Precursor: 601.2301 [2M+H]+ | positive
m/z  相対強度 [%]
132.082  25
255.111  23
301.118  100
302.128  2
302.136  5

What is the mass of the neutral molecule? 300.1110
What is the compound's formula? C16H16N2O4
Annotate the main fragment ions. 301.118 C16H17N2O4+, 132.082 C9H10N+
Q: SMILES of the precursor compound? Cc1nc(C)c(C(=O)N2Cc3ccccc3CC2C(=O)O)o1
Which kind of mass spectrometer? Bruker timsTOF Pro 2
CE: 40 eV
Collision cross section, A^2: 240.8
